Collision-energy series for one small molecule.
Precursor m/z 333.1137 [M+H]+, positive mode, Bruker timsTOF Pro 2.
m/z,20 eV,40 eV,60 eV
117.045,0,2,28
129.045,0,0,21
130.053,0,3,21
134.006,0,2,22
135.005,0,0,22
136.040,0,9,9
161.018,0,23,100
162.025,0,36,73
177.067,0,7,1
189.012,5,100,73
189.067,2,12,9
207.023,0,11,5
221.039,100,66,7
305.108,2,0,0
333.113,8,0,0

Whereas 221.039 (C10H9N2O2S+) is the most intense fragment under gentle conditions, 161.018 (C8H5N2S+) prevails under harsh ones.
1. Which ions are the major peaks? 221.039 C10H9N2O2S+, 207.023 C9H7N2O2S+, 189.067 C10H9N2O2+, 189.012 C9H5N2OS+, 162.025 C8H6N2S+, 161.018 C8H5N2S+, 130.053 C8H6N2+, 129.045 C8H5N2+
2. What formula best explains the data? C14H16N6O2S
3. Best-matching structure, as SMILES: COC(=O)c1cccn2cc(CSc3nnnn3C(C)C)nc12
